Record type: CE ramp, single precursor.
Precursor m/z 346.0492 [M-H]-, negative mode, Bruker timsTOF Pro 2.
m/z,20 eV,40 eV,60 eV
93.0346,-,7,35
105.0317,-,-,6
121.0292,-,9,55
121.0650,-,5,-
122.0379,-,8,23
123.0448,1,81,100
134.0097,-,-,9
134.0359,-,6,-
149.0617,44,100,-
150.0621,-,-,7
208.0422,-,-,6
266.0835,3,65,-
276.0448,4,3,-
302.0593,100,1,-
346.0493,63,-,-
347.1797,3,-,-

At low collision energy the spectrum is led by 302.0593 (C16H13ClNO3-); at high energy, 123.0448 (C7H7O2-) takes over.
{"fragments": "302.0593 C16H13ClNO3-; 266.0835 C16H12NO3-; 149.0617 C9H9O2-; 123.0448 C7H7O2-; 121.0292 C7H5O2-; 93.0346 C6H5O-", "formula": "C17H14ClNO5", "smiles": "O=C(Cc1ccc2c(c1)OCCO2)Nc1cc(Cl)cc(C(=O)O)c1"}
